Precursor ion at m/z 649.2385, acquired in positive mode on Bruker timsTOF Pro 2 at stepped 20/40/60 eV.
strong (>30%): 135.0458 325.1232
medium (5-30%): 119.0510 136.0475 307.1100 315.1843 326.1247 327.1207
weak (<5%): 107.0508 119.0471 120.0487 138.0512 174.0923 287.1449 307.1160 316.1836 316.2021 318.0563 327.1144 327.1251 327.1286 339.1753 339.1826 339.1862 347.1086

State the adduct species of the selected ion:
[2M+H]+
What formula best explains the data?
C15H20N2O4S
Exercise: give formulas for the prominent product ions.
174.0923 C11H12NO+
Substructure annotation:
amide, alcohol, sulfonamide, benzene ring, pyrrolidine
SMILES:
O=C(c1cccc(CO)c1)N1CCC(S(=O)(=O)NC2CC2)C1
